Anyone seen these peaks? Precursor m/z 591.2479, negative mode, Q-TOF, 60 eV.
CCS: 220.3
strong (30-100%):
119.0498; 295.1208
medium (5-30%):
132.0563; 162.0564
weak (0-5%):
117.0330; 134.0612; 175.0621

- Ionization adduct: [2M-H]-
- Which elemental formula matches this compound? C16H16N4O2
- Note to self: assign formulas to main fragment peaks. 295.1208 C16H15N4O2-; 162.0564 C9H8NO2-; 132.0563 C7H6N3-; 119.0498 C8H7O-
- Candidate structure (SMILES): CC(NC(=O)c1ccnc2c1ncn2C)c1cccc(O)c1
